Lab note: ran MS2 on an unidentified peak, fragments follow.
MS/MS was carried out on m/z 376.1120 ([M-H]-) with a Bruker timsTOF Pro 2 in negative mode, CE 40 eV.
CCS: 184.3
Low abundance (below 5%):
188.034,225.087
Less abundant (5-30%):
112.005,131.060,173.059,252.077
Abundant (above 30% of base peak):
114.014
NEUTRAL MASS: 377.1198
PRECURSOR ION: C21H18N3O2S-
FRAGMENTS: 173.059 C11H9O2-, 114.014 C3H4N3S-
FORMULA: C21H19N3O2S
RDBE: 14
GROUPS: thioether; benzene ring
NAME: 4-{[(4-benzyl-5-methyl-4H-1,2,4-triazol-3-yl)sulfanyl]methyl}-7-methyl-2H-chromen-2-one
SMILES: n1(Cc2ccccc2)c(C)nnc1SCc1cc(=O)oc2cc(C)ccc12
